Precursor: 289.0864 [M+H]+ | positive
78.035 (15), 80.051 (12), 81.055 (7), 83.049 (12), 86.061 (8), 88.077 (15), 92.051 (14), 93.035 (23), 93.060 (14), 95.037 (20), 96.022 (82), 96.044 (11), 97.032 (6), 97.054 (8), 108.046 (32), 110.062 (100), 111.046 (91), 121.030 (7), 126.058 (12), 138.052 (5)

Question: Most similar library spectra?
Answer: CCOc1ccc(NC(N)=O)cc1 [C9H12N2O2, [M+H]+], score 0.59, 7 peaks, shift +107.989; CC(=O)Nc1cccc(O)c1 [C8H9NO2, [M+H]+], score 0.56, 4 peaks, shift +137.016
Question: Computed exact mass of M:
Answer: 288.0780
Question: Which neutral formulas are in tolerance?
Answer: C9H21O6PS (-1.8 ppm), C8H15ClF2N4O3 (-3.3 ppm), C11H16N2O5S (+3.9 ppm), C8H20N2O5S2 (-7.8 ppm), C12H17FN2OS2 (+8.6 ppm); 48 CHNOPSFCl formulas within 10 ppm
Question: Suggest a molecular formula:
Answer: C11H16N2O5S
Question: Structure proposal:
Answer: COc1cc(O)cc(NS(=O)(=O)N2CCOCC2)c1
Question: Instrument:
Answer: Bruker timsTOF Pro 2
Question: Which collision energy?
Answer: 60 eV
Question: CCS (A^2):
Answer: 163.4
